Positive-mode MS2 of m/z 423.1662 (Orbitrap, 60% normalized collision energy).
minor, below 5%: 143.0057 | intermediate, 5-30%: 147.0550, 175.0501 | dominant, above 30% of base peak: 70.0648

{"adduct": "[M+H]+", "candidate_formulas": "C22H22N4O5 (-0.2 ppm), C15H22N10O3S (-1.9 ppm), C13H27ClF3N6O2P (+3.7 ppm); 91 CHNOPSFCl formulas within 5 ppm", "formula": "C22H22N4O5", "smiles": "COc1ccc(-c2noc(C3CCCN3C(=O)Nc3ccc4c(c3)OCCO4)n2)cc1"}
